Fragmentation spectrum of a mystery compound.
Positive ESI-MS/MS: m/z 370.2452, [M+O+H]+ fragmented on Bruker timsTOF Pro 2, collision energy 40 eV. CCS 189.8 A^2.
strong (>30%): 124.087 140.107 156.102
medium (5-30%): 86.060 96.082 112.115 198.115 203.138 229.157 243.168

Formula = C17H31N5O3
Groups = amide, tertiary amine, morpholine
Smiles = CCn1c(C)nnc1CN1CC(COCC(=O)N(C)C)OC(C)(C)C1
